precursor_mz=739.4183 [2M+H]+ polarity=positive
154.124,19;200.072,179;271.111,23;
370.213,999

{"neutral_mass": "369.2052", "formula": "C21H27N3O3", "smiles": "C1CCCN(C(=O)CCNC(=O)c2cc3cc(OC)ccc3nc2C)CC1", "name": "N-[3-(azepan-1-yl)-3-oxopropyl]-6-methoxy-2-methylquinoline-3-carboxamide", "instrument": "Bruker timsTOF Pro 2", "collision_energy": "20/40/60 eV combined", "ccs": "274.1"}
